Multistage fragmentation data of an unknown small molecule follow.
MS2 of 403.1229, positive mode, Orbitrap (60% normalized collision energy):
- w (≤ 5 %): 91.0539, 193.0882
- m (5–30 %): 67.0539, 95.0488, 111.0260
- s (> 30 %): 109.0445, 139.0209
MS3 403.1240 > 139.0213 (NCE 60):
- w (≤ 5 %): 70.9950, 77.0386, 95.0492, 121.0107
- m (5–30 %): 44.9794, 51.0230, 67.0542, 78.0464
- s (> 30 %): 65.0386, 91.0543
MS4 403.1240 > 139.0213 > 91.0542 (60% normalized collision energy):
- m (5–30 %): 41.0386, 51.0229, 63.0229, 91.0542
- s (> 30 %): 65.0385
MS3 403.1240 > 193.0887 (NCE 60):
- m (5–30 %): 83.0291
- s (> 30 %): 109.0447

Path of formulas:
C19H20FN4O3S+ -(C12H13FN4O2)-> C7H7OS+ -(OS)-> C7H7+
C19H20FN4O3S+ -(C10H10O3S)-> C9H10FN4+
adduct	[M+H]+
formula	C19H19FN4O3S
smiles	Cc1ccc(S(=O)(=O)CCC(=O)Nc2ncn(Cc3cccc(F)c3)n2)cc1
